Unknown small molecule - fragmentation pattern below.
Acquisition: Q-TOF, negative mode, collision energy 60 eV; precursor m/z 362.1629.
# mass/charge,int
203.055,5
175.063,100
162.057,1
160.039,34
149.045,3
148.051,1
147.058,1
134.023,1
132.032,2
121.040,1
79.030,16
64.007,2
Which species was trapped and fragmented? [M-H]-. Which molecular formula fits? C20H21N5O2. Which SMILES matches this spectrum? Cn1ncc2c(=O)[nH]c(CCC(=O)N3CC4CC4(c4ccccc4)C3)nc21. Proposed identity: 1-methyl-6-(3-oxo-3-{1-phenyl-3-azabicyclo[3.1.0]hexan-3-yl}propyl)-1H,4H,5H-pyrazolo[3,4-d]pyrimidin-4-one.
